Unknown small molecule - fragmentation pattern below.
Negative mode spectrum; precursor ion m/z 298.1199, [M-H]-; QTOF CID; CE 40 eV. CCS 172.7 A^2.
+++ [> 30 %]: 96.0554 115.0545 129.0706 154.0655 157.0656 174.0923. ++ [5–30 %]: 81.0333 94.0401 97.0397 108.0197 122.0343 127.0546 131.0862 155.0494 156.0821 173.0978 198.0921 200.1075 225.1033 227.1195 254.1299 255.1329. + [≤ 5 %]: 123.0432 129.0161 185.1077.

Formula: C16H17N3O3
Smiles: O=C(O)Cn1cc(NC(=O)CC2CCc3ccccc32)cn1
